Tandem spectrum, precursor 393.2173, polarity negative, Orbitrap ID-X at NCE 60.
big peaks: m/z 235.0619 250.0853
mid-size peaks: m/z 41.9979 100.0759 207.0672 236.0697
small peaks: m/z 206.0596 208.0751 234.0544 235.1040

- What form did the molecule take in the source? [M-H]-
- Which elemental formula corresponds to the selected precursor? C24H29N2O3-
- Dominant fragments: 250.0853 C16H12NO2-, 208.0751 C14H10NO-, 100.0759 C5H10NO-, 41.9979 CNO-
- The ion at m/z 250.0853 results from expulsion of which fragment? C8H17NO
- Which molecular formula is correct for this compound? C24H30N2O3
- Double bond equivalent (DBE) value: 11
- What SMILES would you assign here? CCOc1ccc(C(CNC(=O)CC(C)C)c2c[nH]c3ccccc23)cc1OC
